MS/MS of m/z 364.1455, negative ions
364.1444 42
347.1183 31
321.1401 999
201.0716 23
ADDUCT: [M-H]-
CANDIDATE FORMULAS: C16H21ClFN7 (-0.9 ppm), C17H29Cl2NO3 (+0.9 ppm), C16H23N5O3S (+1.7 ppm); 70 CHNOPSFCl formulas within 10 ppm
FORMULA: C16H23N5O3S
FRAGMENTS: 347.1183 C16H19N4O3S-; 321.1401 C15H21N4O2S-
SMILES: Cc1nn(C(C)C)c(C)c1S(=O)(=O)NCc1cccc(NC(N)=O)c1
INSTRUMENT: Bruker timsTOF Pro 2
COLLISION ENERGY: 20 eV
CCS: 188.0
